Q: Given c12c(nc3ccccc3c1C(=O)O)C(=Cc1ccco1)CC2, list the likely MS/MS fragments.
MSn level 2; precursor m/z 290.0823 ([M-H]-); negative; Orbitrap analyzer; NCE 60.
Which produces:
# mz,Rel. Int.,Ion
41.0029,5,
67.0183,30,C4H3O-
140.0497,15,C10H6N-
165.0575,6,C12H7N-
166.0652,100,C12H8N-
192.0809,8,C14H10N-
216.0808,13,C16H10N-
218.0963,7,C16H12N-
228.0809,9,C17H10N-
231.0681,6,C16H9NO-
246.0913,68,C17H12NO-
